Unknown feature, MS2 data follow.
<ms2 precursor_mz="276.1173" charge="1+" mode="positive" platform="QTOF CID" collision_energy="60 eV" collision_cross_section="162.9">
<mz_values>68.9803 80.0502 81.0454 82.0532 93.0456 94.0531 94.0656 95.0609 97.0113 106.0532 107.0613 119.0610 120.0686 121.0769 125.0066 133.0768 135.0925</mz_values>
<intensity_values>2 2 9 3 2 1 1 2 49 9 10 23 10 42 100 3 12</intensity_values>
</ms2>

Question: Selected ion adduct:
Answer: [M+H]+
Question: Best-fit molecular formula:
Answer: C14H17N3OS
Question: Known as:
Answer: N-({5H,6H,7H,8H-imidazo[1,2-a]pyridin-7-yl}methyl)-4-methylthiophene-3-carboxamide
Question: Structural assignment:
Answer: Cc1cscc1C(=O)NCC1CCn2ccnc2C1
